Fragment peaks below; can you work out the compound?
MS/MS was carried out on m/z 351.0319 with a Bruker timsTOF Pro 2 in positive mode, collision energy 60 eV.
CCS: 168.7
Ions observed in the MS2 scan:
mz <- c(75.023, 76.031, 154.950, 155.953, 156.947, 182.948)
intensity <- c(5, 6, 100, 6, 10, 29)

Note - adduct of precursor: [M+H]+
Chemical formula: C13H14BrF3N2O
Tentative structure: NC1CCC(C(F)(F)F)N(C(=O)c2cccc(Br)c2)C1
Which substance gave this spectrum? 1-(3-bromobenzoyl)-6-(trifluoromethyl)piperidin-3-amine
